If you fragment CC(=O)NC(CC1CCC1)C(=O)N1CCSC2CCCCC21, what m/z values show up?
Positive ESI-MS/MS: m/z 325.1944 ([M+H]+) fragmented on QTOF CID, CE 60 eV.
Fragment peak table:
peak 70.9957 I=3 / peak 76.0222 I=17 / peak 77.0389 I=6 / peak 79.0549 I=25 / peak 81.0705 I=34 / peak 85.0110 I=3 / peak 98.0970 I=100 / peak 113.0426 I=24 / peak 141.0741 I=9 / peak 158.0999 I=7
